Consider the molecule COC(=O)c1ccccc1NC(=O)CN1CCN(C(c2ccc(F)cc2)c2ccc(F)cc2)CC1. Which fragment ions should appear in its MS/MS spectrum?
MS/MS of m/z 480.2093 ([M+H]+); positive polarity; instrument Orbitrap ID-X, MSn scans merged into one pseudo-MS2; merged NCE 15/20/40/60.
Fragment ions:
strong (>30%): 183.061 203.067
medium (5-30%): 97.076 133.045 163.054 181.045 182.053 201.051
weak (<5%): 157.045 170.053 202.059
